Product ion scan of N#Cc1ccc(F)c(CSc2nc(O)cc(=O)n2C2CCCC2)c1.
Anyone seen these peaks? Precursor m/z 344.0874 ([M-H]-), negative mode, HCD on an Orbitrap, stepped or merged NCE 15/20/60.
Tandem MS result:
  344.0882:16 (C17H15FN3O2S-)
  324.0823:17 (C17H14N3O2S-)
  256.0917:8 (C14H14N3S-)
  255.0116:2 (C12H5N3O2S-)
  179.0824:100 (C9H11N2O2-)
  166.0130:18 (C8H5FNS-)
  146.0068:31 (C8H4NS-)
  120.0253:4 (C7H3FN-)
  111.0198:85 (C4H3N2O2-)
  109.0769:6 (C6H9N2-)
  68.9979:6
  67.0298:14 (C3H3N2-)
